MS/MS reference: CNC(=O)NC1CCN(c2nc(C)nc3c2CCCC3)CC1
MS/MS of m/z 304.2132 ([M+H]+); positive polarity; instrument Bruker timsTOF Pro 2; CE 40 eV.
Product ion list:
s (over 30%): m/z 273.172
m (5 to 30%): m/z 176.119, 230.166, 247.192
w (up to 5%): m/z 202.134
CCS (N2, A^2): 177.2
